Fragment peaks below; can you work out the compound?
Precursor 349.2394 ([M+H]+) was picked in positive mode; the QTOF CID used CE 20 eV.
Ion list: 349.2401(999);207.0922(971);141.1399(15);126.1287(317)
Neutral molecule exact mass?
348.2314
Ion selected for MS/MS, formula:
C22H29N4+
Fragmentation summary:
207.0922 C14H11N2+; 126.1287 C8H16N+
Annotate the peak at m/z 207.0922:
C14H11N2+
Single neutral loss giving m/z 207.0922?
C8H18N2
Formula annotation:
C22H28N4
Equivalents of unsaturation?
11
Which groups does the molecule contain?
secondary amine; tertiary amine; benzene ring; piperidine; imidazole
Structure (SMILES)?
N1(C(C)C)CCC(NCc2ccc(-n3cnc4ccccc43)cc2)CC1
